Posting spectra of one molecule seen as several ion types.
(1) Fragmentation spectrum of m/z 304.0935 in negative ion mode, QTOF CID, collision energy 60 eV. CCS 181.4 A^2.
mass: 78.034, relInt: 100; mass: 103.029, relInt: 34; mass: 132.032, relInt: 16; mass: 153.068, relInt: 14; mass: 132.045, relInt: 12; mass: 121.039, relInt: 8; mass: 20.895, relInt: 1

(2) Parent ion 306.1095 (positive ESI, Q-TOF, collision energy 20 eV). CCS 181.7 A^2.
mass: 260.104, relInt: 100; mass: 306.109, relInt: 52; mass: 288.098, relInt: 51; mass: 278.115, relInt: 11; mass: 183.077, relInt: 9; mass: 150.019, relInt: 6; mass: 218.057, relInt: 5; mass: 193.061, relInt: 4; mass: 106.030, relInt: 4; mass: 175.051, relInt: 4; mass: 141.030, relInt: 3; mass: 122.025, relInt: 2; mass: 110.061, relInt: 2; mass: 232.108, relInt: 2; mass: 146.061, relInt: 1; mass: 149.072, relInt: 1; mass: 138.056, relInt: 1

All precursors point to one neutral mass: 305.1008 from 304.0935 as [M-H]-, 305.1022 from 306.1095 as [M+H]+.
Question: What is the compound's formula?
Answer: C14H15N3O5
Question: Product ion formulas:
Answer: from the [M-H]- precursor, 153.068 C7H9N2O2-, 132.045 C8H6NO-, 121.039 C6H5N2O-, 103.029 C6H3N2-, 78.034 C5H4N-
Question: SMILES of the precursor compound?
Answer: CC(C)N1C(=O)CC(NC(=O)c2ccc(C(=O)O)nc2)C1=O
